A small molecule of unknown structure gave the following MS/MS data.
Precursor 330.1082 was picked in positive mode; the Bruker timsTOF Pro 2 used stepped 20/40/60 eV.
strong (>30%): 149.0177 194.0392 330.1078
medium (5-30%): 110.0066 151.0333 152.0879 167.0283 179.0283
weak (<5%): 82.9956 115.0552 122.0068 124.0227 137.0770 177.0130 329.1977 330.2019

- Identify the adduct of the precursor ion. [M+H]+
- Suggest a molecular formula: C17H16FN3OS
- Functional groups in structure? amide; benzene ring; pyridine; aryl fluoride
- Identify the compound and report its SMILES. N(C(=O)c1cnc2snc(C)c2c1)C(C)c1ccc(C)c(F)c1
